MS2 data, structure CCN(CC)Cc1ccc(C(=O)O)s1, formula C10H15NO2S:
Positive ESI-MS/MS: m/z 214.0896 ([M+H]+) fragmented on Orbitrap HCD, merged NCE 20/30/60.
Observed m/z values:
m/z: 44.979 53.039 68.979 72.080 85.011 97.011 113.006 141.000 214.090
abundance: 6 10 2 7 12 23 33 100 8
assignment: - [C4H5+] - [C4H10N+] [C4H5S+] [C5H5S+] [C5H5OS+] [C6H5O2S+] [C10H16NO2S+]
